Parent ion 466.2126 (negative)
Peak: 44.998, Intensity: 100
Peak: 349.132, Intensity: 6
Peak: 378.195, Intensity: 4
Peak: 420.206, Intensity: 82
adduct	[M+HCOO]-
formula	C20H31N5O3S
neutral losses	CH2O2 (formic acid from the adduct) to 420.206
name	N-BUTYL-1-[4-ACETAMIDO-5-(PYRROLIDINE-1-CARBONYL)-1,3-THIAZOL-2-YL]PIPERIDINE-4-CARBOXAMIDE
smiles	CCCCNC(=O)C1CCN(c2nc(NC(C)=O)c(C(=O)N3CCCC3)s2)CC1
instrument	Orbitrap ID-X
collision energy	NCE 20
